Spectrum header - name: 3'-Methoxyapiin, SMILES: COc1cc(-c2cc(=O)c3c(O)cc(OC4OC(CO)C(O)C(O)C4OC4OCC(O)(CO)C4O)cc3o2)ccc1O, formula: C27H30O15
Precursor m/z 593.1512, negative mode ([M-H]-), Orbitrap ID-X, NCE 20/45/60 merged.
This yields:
strong (>30%): 299.0557 [C16H11O6-] 284.0317 [C15H8O6-]
medium (5-30%): 593.1510 [C27H29O15-] 283.0238 [C15H7O6-]
weak (<5%): 255.0290 [C14H7O5-] 285.0399 [C15H9O6-] 298.0478 [C16H10O6-] 297.0397 [C16H9O6-]
